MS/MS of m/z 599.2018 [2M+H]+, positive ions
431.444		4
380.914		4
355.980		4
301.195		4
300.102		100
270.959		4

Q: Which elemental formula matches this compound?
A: C14H15F2NO4
Q: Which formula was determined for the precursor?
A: C28H31F4N2O8+
Q: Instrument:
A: Bruker timsTOF Pro 2
Q: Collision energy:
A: 20 eV
Q: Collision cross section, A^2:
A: 216.6
